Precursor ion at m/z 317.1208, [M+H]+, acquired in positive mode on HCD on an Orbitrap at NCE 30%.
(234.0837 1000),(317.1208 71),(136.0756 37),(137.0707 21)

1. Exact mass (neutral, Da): 316.1136
2. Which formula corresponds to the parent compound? C16H14F2N4O
3. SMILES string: Cc1cc(C2CCCN2c2cnc3cc(F)c(F)cc3n2)no1
